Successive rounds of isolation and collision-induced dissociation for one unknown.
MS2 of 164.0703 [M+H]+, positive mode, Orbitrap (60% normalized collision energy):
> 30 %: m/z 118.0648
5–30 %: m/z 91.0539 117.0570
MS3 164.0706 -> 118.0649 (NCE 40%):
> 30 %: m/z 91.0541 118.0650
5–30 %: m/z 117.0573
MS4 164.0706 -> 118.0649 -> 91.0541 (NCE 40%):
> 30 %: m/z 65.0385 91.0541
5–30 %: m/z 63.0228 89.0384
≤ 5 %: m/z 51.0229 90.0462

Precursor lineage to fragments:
C9H10NO2+ -(CH2O2)-> C8H8N+ -(CHN)-> C7H7+
What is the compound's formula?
C9H9NO2
Translate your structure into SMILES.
C1c2ccncc2CC1C(=O)O
